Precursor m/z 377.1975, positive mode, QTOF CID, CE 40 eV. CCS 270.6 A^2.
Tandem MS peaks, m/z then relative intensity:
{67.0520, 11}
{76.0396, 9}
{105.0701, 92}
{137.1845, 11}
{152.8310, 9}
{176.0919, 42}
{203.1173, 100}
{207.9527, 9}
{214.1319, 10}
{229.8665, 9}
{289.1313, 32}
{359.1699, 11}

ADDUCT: [M+H]+
NEUTRAL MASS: 376.1899
FORMULA: C22H24N4O2
GROUPS: amide; aniline nitrogen; benzene ring
SMILES: CC(=O)N1CCc2cc(NC(C)c3nnc(-c4ccc(C)c(C)c4)o3)ccc21
NAME: 1-[5-({1-[5-(3,4-dimethylphenyl)-1,3,4-oxadiazol-2-yl]ethyl}amino)-2,3-dihydro-1H-indol-1-yl]ethan-1-one
